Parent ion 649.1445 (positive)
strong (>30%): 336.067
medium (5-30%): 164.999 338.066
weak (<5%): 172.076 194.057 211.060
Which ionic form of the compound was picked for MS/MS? [2M+Na]+
Give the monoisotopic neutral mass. 313.0773
Formula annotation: C17H15NO3S
functional_groups: sulfone, benzene ring
Structure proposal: n1c(-c2ccccc2)oc(C)c1CS(=O)(=O)c1ccccc1
Instrument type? Bruker timsTOF Pro 2
Which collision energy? 40 eV
Collision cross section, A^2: 238.5
